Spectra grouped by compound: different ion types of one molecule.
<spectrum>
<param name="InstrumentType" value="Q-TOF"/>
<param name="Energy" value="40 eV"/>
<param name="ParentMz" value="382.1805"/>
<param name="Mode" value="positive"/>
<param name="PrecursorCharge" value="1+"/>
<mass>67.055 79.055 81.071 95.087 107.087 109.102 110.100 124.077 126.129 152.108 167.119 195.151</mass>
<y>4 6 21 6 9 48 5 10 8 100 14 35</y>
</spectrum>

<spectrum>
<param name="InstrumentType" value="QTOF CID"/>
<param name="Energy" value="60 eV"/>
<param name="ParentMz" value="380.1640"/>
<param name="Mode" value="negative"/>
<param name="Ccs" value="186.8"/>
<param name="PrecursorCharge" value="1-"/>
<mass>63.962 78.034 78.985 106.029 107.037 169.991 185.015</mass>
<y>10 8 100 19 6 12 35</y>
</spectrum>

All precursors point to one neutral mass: 381.1732 from 382.1805 as [M+H]+, 381.1713 from 380.1640 as [M-H]-.
formula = C18H27N3O4S
fragments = from the [M+H]+ precursor, 195.151 C11H19N2O+, 167.119 C9H15N2O+, 152.108 C9H14NO+, 109.102 C8H13+, 81.071 C6H9+
smiles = CS(=O)(=O)Nc1ccc(OCCNC(=O)N2CCC3(CCC3)CC2)cc1
